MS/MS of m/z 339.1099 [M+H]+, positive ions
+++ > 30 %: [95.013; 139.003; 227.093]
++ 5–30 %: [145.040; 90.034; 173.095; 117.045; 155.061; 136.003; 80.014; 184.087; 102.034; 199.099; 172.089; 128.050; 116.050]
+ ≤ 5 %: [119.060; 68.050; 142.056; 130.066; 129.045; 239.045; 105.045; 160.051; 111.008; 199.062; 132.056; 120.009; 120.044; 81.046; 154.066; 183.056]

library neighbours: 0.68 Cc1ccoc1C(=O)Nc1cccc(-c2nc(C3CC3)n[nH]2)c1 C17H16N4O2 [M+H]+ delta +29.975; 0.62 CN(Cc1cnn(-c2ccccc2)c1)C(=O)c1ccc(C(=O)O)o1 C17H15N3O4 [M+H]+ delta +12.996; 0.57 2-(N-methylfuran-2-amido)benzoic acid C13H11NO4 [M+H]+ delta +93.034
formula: C17H14N4O4
fragments: 227.093 C12H11N4O+; 155.061 C10H7N2+; 139.003 C6H3O4+; 95.013 C5H3O2+; 90.034 C6H4N+
groups: carboxylic acid, amide, benzene ring, furan
name: 5-{[3-(3-cyclopropyl-1H-1,2,4-triazol-5-yl)phenyl]carbamoyl}furan-2-carboxylic acid
smiles: O=C(O)c1ccc(C(=O)Nc2cccc(-c3nc(C4CC4)n[nH]3)c2)o1
instrument: Bruker timsTOF Pro 2
collision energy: 60 eV
ccs: 186.3
